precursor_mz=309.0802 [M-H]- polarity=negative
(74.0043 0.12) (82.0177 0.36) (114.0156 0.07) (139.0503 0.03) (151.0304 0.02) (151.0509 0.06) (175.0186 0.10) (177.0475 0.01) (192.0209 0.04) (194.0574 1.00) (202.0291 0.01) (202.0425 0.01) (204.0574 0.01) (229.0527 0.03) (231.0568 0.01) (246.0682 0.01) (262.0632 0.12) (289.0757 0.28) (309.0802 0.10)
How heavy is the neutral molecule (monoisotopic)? 310.0877. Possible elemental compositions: C9H11FN10S (+0.6 ppm), C13H12F2N4O3 (-0.9 ppm), C8H18N6O3S2 (-2.3 ppm), C11H12ClFN8 (+5.6 ppm); 60 CHNOPSFCl formulas within 10 ppm. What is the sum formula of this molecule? C13H12F2N4O3. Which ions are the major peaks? 289.0757 C13H10FN4O3-, 262.0632 C12H9FN3O3-, 194.0574 C8H8N3O3-, 151.0509 C7H7N2O2-, 139.0503 C6H7N2O2-, 114.0156 C5H2F2N-, 82.0177 C3H2N2O-. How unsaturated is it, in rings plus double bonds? 9. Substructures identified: amide; pyridine; pyrazole; aryl fluoride. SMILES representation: O=C(NC1COCC1Oc1cn[nH]c1)c1ncc(F)cc1F. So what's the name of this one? 3,5-difluoro-N-[(3S,4S)-4-(1H-pyrazol-4-yloxy)oxolan-3-yl]pyridine-2-carboxamide. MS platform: Bruker timsTOF Pro 2. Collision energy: 20/40/60 eV combined. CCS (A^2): 165.9.
